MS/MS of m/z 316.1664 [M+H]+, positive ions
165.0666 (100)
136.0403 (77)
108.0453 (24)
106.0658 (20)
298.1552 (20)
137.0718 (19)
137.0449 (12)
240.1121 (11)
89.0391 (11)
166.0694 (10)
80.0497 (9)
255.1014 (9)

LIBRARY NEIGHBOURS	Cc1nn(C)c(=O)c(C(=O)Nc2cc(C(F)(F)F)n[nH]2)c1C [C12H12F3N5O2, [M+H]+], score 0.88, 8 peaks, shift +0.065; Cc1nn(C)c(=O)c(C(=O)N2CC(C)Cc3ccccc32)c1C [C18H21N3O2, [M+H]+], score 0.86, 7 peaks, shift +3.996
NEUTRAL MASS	315.1583
CANDIDATE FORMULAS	C17H21N3O3 (+2.6 ppm), C9H25N5O5S (+4.7 ppm), C9H26ClN7OS (-5.3 ppm), C17H24ClF2N (+8.2 ppm); 33 CHNOPSFCl formulas within 10 ppm
FORMULA	C17H21N3O3
FRAGMENTS	298.1552 C17H20N3O2+; 165.0666 C8H9N2O2+; 137.0718 C7H9N2O+; 136.0403 C7H6NO2+; 108.0453 C6H6NO+; 106.0658 C7H8N+; 89.0391 C7H5+
GROUPS	amide, benzene ring
SMILES	CCOCc1ccc(NC(=O)c2c(C)c(C)nn(C)c2=O)cc1
NAME	N-[4-(ethoxymethyl)phenyl]-2,5,6-trimethyl-3-oxo-2,3-dihydropyridazine-4-carboxamide
INSTRUMENT	Bruker timsTOF Pro 2
COLLISION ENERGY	40 eV
CCS	180.5
